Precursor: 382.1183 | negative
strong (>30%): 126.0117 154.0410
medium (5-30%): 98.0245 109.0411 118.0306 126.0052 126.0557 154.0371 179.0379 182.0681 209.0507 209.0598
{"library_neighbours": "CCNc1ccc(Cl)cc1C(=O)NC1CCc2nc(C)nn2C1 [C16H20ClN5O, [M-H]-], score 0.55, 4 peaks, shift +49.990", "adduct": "[M+HCOO]-", "neutral_mass": "337.1193", "formula": "C16H20ClN3O3", "precursor_ion": "C17H21ClN3O5-", "smiles": "O=C(NC1CCN(c2cccc(Cl)c2)C1=O)NC1(CO)CCC1", "instrument": "Bruker timsTOF Pro 2", "collision_energy": "60 eV", "ccs": "194.1"}
